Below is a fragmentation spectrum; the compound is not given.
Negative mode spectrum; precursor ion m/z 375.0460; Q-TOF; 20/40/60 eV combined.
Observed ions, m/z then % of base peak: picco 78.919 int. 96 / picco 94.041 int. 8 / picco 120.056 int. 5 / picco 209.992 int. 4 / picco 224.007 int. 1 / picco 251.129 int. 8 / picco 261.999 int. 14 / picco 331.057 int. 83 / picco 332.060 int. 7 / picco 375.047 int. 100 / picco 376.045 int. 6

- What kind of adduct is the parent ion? [M-H]-
- Molecular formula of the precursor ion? C16H16BrN4O2-
- Substructure-indicative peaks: 78.919 = bromide
- what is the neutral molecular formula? C16H17BrN4O2
- Please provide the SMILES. O=C(O)c1ccc(CN2CCN(c3cnccn3)CC2)c(Br)c1
- Give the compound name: 3-bromo-4-{[4-(pyrazin-2-yl)piperazin-1-yl]methyl}benzoic acid
